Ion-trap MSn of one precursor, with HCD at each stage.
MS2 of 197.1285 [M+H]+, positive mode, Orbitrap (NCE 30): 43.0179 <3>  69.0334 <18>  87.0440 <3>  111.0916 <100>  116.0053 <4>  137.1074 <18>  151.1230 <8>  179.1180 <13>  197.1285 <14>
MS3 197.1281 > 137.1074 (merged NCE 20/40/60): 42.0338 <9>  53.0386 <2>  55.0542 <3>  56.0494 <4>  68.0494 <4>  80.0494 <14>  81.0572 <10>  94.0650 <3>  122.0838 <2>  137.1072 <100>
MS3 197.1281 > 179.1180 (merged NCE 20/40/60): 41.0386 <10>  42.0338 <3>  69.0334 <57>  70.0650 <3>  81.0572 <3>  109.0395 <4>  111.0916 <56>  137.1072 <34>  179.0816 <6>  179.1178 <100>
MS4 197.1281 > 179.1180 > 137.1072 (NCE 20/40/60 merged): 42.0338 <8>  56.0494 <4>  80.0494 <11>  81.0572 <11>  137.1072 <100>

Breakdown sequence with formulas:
C10H17N2O2+ -(C2H4O2)-> C8H13N2+
C10H17N2O2+ -(H2O)-> C10H15N2O+ -(C2H2O)-> C8H13N2+
What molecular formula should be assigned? C10H16N2O2
Structure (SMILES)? Cc1nn(C(C)CC(=O)O)c(C)c1C
